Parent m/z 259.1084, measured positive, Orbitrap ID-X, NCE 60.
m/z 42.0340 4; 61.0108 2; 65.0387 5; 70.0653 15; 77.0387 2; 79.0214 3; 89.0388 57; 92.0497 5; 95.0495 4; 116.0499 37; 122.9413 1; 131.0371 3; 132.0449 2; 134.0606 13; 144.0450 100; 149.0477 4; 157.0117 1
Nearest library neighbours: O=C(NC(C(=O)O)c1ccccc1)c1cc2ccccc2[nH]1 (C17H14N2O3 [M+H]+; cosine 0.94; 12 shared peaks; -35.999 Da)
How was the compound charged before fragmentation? [M+H]+
Molecular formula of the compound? C14H14N2O3
Note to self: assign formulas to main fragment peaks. 144.0450 C9H6NO+, 116.0499 C8H6N+, 70.0653 C4H8N+, 65.0387 C5H5+, 42.0340 C2H4N+
Predicted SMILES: [nH]1c(C(=O)NC2(C(=O)O)CCC2)cc2ccccc12
